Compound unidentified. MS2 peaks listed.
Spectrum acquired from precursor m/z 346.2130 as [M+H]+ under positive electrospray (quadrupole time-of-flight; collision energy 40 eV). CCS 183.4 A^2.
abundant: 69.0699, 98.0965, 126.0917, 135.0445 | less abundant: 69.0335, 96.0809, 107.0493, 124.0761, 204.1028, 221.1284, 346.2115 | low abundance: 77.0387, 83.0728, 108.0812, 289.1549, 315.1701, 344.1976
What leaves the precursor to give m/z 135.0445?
C11H21N3O
Formula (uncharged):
C19H27N3O3
Which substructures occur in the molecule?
amide, methoxy, tertiary amine, benzene ring, piperazine, pyrrolidine
Putative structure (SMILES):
COc1cccc(C(=O)N2CCN(C(=O)C3CCN(C)C3C)CC2)c1
